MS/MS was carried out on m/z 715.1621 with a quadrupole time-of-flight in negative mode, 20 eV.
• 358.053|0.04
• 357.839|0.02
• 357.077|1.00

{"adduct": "[2M-H]-", "formula": "C16H20Cl2N2O3", "precursor_ion": "C32H39Cl4N4O6-"}
